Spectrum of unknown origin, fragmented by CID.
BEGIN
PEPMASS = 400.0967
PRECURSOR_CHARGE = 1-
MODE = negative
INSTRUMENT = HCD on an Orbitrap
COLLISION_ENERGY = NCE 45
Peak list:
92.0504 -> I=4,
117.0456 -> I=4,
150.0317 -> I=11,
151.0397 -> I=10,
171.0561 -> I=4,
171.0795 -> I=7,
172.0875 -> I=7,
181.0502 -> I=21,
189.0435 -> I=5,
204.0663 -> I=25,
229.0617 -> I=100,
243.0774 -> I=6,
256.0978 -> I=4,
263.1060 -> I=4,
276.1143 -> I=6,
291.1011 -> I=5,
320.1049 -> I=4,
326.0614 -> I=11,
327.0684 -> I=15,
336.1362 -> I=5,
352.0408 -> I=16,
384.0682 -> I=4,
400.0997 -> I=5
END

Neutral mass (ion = [M-H]-): 400.0967 + 1.0073 = 401.1040 Da.
87 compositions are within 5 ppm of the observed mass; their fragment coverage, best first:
C19H19N3O5S -1.4 ppm, 98%
C10H21FN7O5PS -1.7 ppm, 97%
C14H20ClN7O3S +0.7 ppm, 96%
C17H21F2N3O2S2 -0.9 ppm, 96%
Rather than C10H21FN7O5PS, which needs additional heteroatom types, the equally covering C19H19N3O5S is selected (-1.4 ppm, RDBE 12).
Fragment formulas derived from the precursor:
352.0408 C17H10N3O4S-, loss of C2H8O
326.0614 C16H12N3O3S-, loss of C3H6O2 (methyl acetate or propionic acid)
172.0875 C10H10N3-, loss of C9H8O5S
151.0397 C8H7O3-, loss of C11H11N3O2S
Here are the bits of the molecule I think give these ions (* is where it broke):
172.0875 *Nc1cc(C)nn1-c1ccccc1
Match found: C19H19N3O5S / COC(=O)c1ccc(S(=O)(=O)Nc2cc(C)nn2-c2ccccc2)cc1OC
